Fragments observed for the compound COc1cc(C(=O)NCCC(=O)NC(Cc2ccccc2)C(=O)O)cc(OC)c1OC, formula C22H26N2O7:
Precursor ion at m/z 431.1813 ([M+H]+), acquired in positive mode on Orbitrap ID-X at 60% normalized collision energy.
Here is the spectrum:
large: 195.0652 [C10H11O4+] | medium: 79.0541 [C6H7+] 109.0646 [C7H9O+] 120.0807 [C8H10N+] 122.0361 [C7H6O2+] 124.0518 [C7H8O2+] 139.0753 [C8H11O2+] 152.0467 [C8H8O3+] 167.0703 [C9H11O3+] | small: 81.0334 81.0698 95.0490 96.0568 185.0809
